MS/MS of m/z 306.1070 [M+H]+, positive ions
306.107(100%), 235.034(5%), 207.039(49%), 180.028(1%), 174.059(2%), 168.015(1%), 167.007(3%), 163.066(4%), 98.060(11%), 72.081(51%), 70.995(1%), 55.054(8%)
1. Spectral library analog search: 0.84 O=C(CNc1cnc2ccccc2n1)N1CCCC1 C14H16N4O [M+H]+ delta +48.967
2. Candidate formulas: C15H16FN3OS (-0.3 ppm), C7H20FN5O3S2 (+1.8 ppm), C12H17F2N3O2S (-4.0 ppm), C10H11N9O3 (+4.1 ppm), C17H17ClFNO (+4.8 ppm); 21 CHNOPSFCl formulas within 5 ppm
3. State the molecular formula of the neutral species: C15H16FN3OS
4. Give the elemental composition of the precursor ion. C15H17FN3OS+
5. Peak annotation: 235.034 C11H8FN2OS+; 207.039 C10H8FN2S+; 98.060 C5H8NO+; 72.081 C4H10N+; 55.054 C4H7+
6. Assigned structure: O=C(Cc1csc(Nc2ccc(F)cc2)n1)N1CCCC1
7. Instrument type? Orbitrap ID-X
8. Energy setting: merged NCE 20/45/60
